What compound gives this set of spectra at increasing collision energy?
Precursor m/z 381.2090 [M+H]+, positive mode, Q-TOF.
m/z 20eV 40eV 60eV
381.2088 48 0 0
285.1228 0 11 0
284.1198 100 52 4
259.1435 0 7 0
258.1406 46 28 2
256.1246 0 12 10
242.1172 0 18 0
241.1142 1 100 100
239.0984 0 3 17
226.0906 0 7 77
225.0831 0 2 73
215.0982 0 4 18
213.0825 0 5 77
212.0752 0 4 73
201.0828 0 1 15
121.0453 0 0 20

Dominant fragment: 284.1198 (C16H15FN3O+) at low energy, 241.1142 (C15H14FN2+) at high energy.
Which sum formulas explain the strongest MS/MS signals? 284.1198 C16H15FN3O+, 258.1406 C15H17FN3+, 256.1246 C15H15FN3+, 241.1142 C15H14FN2+, 239.0984 C15H12FN2+, 226.0906 C14H11FN2+, 225.0831 C14H10FN2+, 215.0982 C13H12FN2+
Assigned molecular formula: C22H25FN4O
Structure, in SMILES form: O=C(NC1CC=CCC1)N1CCC(c2nccc(-c3ccc(F)cc3)n2)CC1
